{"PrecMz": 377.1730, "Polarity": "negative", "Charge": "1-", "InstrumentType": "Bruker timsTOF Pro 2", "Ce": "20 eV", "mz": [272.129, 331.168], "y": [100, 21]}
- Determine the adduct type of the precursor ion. [M+HCOO]-
- Based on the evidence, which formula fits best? C18H24N2O4
- MS2 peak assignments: 331.168 C18H23N2O4-, 272.129 C16H18NO3-
- Structure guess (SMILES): NC(=O)CC1(O)CCCN(C(=O)c2ccc(OC3CCC3)cc2)C1
- Identify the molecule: 2-[1-(4-cyclobutoxybenzoyl)-3-hydroxypiperidin-3-yl]acetamide
